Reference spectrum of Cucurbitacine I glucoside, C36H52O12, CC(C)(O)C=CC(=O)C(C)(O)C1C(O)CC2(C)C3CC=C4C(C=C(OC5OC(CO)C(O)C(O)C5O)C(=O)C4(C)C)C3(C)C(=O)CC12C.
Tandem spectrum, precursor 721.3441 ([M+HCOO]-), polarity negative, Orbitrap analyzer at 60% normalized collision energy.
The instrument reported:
59.0135, 0.65 [C2H3O2-]
71.0135, 0.23 [C3H3O2-]
85.0293, 0.24 [C4H5O2-]
95.0500, 0.18 [C6H7O-]
101.0240, 0.16 [C4H5O3-]
109.0654, 0.15 [C7H9O-]
111.0813, 0.27 [C7H11O-]
121.0657, 0.21 [C8H9O-]
135.0811, 0.22 [C9H11O-]
137.0606, 0.43 [C8H9O2-]
153.0919, 0.14 [C9H13O2-]
186.0676, 0.18 [C12H10O2-]
187.0757, 0.34 [C12H11O2-]
201.0914, 1.00 [C13H13O2-]
